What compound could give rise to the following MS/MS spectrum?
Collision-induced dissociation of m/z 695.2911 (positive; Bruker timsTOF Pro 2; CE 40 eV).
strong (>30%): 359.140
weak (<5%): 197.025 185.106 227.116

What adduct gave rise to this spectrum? [2M+Na]+. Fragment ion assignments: 197.025 C7H10NaO3S+. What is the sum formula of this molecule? C17H24N2O3S. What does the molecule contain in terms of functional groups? amide, sulfone, aniline nitrogen, benzene ring. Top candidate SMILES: CN1CCCN(C(=O)CS(=O)(=O)C2CCCC2)c2ccccc21. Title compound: 2-(cyclopentanesulfonyl)-1-(5-methyl-2,3,4,5-tetrahydro-1H-1,5-benzodiazepin-1-yl)ethan-1-one.
